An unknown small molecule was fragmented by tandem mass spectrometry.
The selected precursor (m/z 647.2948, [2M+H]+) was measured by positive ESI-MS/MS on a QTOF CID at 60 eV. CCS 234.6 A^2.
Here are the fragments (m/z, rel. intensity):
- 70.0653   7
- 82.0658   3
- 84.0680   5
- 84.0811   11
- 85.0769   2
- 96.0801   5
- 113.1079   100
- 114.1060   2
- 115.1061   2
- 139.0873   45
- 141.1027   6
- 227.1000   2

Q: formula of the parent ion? C32H39F4N6O4+
Assign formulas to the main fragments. 141.1027 C7H13N2O+, 113.1079 C6H13N2+, 96.0801 C6H10N+, 84.0811 C5H10N+, 70.0653 C4H8N+
Which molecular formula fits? C16H19F2N3O2
Q: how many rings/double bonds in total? 8
What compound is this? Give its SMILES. O=C(NCCc1cccc(F)c1F)N1CCN(C2CC2)C(=O)C1
What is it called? 4-cyclopropyl-N-[2-(2,3-difluorophenyl)ethyl]-3-oxopiperazine-1-carboxamide
